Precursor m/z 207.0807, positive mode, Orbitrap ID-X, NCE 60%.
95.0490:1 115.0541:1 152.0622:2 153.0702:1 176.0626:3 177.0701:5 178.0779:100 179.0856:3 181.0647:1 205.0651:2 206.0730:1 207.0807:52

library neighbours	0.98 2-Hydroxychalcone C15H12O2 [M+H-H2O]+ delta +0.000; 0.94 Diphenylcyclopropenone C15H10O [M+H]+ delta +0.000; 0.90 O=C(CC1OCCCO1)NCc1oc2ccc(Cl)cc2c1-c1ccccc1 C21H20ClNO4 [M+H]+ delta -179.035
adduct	[M+H-H2O]+
formula	C15H12O2
smiles	O=C(C=Cc1ccccc1)c1ccccc1O
name	2'-Hydroxychalcone
reported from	Cryptocarya concinna
